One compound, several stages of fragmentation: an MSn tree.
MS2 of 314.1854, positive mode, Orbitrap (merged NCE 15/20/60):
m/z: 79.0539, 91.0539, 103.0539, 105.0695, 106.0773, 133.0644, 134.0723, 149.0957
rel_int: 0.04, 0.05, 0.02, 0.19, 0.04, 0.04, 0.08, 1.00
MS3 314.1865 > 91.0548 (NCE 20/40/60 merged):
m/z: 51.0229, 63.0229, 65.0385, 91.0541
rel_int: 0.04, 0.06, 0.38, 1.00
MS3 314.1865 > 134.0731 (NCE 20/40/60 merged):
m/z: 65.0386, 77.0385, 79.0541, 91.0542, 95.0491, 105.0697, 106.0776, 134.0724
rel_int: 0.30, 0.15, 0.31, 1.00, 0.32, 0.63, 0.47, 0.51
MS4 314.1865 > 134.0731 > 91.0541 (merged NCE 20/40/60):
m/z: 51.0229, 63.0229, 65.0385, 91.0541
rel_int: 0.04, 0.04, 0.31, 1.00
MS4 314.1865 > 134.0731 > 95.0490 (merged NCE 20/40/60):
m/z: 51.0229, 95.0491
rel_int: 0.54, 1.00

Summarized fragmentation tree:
C18H24N3O2+ -(C11H17N3O2)-> C7H7+
C18H24N3O2+ -(C9H14N3O)-> C9H10O+ -(C2H3O)-> C7H7+
C18H24N3O2+ -(C9H14N3O)-> C9H10O+ -(C3H3)-> C6H7O+
{"adduct": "[M+H]+", "formula": "C18H23N3O2", "smiles": "COc1c(C)cc(CN(C)C(=O)c2n[nH]c3c2CCC3)cc1C"}
